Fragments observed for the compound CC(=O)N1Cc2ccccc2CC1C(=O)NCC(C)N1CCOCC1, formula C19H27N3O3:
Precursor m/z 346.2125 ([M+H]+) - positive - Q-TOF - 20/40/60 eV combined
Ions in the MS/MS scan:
peaks <- data.frame(masses = c(86.060, 128.108, 130.066, 132.082, 174.092, 202.087, 259.144, 346.213),
  heights = c(16, 8, 18, 100, 25, 13, 9, 55))
Collision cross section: 178.0
